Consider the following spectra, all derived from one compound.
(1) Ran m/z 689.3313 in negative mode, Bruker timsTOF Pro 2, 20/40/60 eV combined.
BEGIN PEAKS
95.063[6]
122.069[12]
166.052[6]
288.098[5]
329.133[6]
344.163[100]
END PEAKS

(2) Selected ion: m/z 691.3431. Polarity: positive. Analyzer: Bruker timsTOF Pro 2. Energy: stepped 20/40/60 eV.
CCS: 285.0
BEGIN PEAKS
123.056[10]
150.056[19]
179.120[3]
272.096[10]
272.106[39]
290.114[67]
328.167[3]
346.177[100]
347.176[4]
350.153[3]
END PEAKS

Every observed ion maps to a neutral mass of 345.1693 from 689.3313 as [2M-H]-, 345.1679 from 691.3431 as [2M+H]+.
Q: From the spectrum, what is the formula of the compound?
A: C18H23N3O4
Q: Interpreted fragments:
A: from the [2M-H]- precursor, 344.163 C18H22N3O4-, 288.098 C14H14N3O4-, 166.052 C8H8NO3-, 95.063 C5H7N2-
Q: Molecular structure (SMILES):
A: CCc1c(C(=O)Nc2ccc(C(=O)O)c(OC)c2)cnn1C(C)(C)C
